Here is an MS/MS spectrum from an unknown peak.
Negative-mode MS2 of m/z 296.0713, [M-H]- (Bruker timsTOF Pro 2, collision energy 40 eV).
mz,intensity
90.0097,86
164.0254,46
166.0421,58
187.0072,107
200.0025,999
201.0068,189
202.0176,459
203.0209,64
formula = C15H12ClN5
smiles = N#Cc1cnc2ccc(Cl)cc2c1NCc1cnn(C)c1
